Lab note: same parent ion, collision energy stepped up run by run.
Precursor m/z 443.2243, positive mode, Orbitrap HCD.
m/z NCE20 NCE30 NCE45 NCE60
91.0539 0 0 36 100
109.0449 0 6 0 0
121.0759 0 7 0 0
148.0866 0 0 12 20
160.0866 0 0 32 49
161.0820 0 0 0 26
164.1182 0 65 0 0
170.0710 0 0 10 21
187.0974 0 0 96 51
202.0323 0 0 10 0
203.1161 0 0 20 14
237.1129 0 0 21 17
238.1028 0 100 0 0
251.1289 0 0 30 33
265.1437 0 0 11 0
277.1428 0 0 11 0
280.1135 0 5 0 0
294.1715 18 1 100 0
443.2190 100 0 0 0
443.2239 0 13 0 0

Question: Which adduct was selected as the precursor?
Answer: [M+H]+
Question: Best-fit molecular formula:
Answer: C27H27FN4O
Question: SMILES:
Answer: C(CC(=O)N1CCN(c2ccccn2)CC1)c1cn(Cc2ccccc2F)c2ccccc12
Question: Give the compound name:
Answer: 3-{1-[(2-FLUOROPHENYL)METHYL]-1H-INDOL-3-YL}-1-[4-(PYRIDIN-2-YL)PIPERAZIN-1-YL]PROPAN-1-ONE
